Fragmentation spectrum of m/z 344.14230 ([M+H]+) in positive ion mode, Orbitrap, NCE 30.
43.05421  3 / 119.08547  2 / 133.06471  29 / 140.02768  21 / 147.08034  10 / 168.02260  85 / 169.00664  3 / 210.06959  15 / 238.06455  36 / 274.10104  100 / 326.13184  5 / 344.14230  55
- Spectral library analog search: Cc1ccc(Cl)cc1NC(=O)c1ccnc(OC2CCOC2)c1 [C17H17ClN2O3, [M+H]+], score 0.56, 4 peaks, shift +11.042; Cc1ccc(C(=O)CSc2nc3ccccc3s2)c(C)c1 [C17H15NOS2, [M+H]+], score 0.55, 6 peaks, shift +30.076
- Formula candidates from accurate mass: C18H21N3O2S (-1.2 ppm), C16H15F2N7 (-2.0 ppm), C10H23ClFN7OS (-2.1 ppm), C19H22NO3P (+3.8 ppm), C10H20ClF2N7O2 (+4.4 ppm); 28 CHNOPSFCl formulas within 5 ppm
- Formula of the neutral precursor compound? C18H21N3O2S
- DBE: 10
- Candidate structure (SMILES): Cc1ccc(C(=O)CSc2ccc(NC(=O)C(C)C)nn2)c(C)c1
